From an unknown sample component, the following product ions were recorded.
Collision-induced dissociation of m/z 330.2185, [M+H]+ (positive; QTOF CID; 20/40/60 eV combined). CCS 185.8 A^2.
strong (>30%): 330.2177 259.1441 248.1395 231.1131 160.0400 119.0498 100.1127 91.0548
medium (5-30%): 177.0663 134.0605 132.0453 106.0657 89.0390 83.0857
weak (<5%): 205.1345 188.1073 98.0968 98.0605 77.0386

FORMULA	C19H27N3O2
SMILES	O=C(NCc1cccc(C(=O)N2CCCC2)c1)NC1CCCCC1
